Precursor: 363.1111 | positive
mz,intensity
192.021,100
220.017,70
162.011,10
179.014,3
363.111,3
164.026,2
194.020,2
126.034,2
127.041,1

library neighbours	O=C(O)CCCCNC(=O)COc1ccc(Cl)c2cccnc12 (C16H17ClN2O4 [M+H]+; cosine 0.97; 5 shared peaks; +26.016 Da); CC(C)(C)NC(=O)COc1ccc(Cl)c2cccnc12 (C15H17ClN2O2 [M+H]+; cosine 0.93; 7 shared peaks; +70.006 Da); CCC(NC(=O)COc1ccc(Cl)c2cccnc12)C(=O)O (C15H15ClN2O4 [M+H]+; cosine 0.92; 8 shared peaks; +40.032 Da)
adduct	[M+H]+
neutral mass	362.1033
candidate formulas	C18H19ClN2O4 (+1.3 ppm), C15H23ClN2O4S (-8.0 ppm), C14H15ClN8O2 (+8.8 ppm); 116 CHNOPSFCl formulas within 10 ppm
formula	C18H19ClN2O4
fragments	220.017 C11H7ClNO2+; 192.021 C10H7ClNO+; 162.011 C9H5ClN+
groups	carboxylic acid, amide, benzene ring, pyridine, aryl chloride
smiles	O=C(COc1ccc(Cl)c2cccnc12)NC1CCC(C(=O)O)CC1
instrument	Bruker timsTOF Pro 2
collision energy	stepped 20/40/60 eV
ccs	188.6
